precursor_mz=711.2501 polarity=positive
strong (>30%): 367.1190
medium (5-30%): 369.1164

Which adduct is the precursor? [2M+Na]+. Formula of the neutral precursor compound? C19H21ClN2O2. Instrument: Bruker timsTOF Pro 2. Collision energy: stepped 20/40/60 eV. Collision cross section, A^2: 251.8.
